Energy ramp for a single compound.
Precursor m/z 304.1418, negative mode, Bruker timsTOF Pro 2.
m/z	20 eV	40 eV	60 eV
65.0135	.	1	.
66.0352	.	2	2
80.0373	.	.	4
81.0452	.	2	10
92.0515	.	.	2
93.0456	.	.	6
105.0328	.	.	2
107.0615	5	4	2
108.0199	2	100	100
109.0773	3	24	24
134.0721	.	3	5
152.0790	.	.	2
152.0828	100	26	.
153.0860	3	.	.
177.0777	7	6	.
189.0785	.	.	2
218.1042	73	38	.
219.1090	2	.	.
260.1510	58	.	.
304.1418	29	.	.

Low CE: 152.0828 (C7H10N3O-) most intense. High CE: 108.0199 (C4H2N3O-) most intense.
{"adduct": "[M-H]-", "fragments": "260.1510 C13H18N5O-, 218.1042 C10H12N5O-, 152.0828 C7H10N3O-, 109.0773 C6H9N2-, 108.0199 C4H2N3O-", "formula": "C14H19N5O3", "smiles": "CCCc1cc(C(=O)Nc2ccn(C(C)(C)C(=O)O)n2)[nH]n1"}
